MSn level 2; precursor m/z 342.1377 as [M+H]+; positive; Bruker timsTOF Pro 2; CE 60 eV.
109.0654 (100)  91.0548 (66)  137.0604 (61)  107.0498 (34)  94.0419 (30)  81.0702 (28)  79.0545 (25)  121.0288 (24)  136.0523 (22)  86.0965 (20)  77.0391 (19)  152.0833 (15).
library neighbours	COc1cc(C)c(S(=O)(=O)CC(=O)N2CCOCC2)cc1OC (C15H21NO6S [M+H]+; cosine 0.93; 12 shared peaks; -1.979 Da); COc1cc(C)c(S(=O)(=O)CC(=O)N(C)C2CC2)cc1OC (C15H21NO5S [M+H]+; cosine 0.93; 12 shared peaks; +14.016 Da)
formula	C16H23NO5S
precursor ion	C16H24NO5S+
smiles	CCN(C(=O)CS(=O)(=O)c1cc(OC)c(OC)cc1C)C1CC1
